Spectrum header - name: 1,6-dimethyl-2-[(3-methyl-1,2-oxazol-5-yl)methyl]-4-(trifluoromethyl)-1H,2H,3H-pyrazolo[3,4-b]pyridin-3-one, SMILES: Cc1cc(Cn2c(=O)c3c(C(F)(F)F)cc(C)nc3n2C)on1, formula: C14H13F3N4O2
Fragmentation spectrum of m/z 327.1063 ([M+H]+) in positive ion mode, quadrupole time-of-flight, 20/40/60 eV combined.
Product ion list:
68.050 (4), 96.045 (86), 140.031 (7), 160.038 (38), 162.052 (3), 188.033 (5), 189.064 (31), 190.060 (4), 210.048 (4), 211.055 (8), 217.050 (14), 230.054 (8), 231.062 (59), 232.069 (29), 244.070 (14), 327.107 (100)
